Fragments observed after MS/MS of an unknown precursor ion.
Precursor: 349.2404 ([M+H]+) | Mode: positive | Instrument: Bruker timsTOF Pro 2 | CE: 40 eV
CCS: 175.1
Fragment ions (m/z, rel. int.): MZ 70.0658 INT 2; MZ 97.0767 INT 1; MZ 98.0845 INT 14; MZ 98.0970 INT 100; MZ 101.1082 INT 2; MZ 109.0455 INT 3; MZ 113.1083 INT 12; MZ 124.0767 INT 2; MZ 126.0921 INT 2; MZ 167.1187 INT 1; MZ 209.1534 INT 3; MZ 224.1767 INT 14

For [M+H]+ the neutral molecule weighs 349.2404 - 1.0073 = 348.2331.
Accurate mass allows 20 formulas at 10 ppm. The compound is C19H29FN4O (+1.7 ppm, 7 rings plus double bonds).
Fragment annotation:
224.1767 C12H22N3O+, loss of C7H8FN
113.1083 C6H13N2+, loss of C13H17FN2O
98.0970 C6H12N+, loss of C13H18FN3O
98.0845 C5H10N2+, loss of C14H20FN2O
Substructures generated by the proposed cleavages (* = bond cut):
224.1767 *C(=O)N1CCC(CN2CCN(C)CC2)CC1
113.1083 *CN1CCN(C)CC1
98.0970 *CC1CCN(*)CC1
98.0845 *N1CCN(C)CC1
Top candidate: N-[(3-fluorophenyl)methyl]-4-[(4-methylpiperazin-1-yl)methyl]piperidine-1-carboxamide, C19H29FN4O, SMILES CN1CCN(CC2CCN(C(=O)NCc3cccc(F)c3)CC2)CC1
Remember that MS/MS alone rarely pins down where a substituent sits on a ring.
